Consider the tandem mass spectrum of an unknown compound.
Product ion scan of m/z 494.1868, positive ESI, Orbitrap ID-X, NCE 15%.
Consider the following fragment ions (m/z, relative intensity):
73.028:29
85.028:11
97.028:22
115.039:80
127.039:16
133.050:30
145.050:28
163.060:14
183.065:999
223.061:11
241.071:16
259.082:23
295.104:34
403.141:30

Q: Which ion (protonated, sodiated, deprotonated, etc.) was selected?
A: [M+NH4]+
Q: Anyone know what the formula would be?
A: C20H28O13
Q: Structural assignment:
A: c1(OC)ccc(C(=O)OC)c(OC2OC(COC3OCC(O)C(O)C3O)C(O)C(O)C2O)c1
Q: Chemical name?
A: Primeverin
